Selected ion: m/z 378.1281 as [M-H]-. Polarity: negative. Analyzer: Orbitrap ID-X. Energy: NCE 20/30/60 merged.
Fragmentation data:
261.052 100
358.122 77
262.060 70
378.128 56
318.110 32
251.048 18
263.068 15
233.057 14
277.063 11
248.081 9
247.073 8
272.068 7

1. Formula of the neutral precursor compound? C16H16F3N7O
2. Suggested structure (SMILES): N#Cc1cnc(Nc2cc(NCC3CNCCO3)c(C(F)(F)F)cn2)cn1
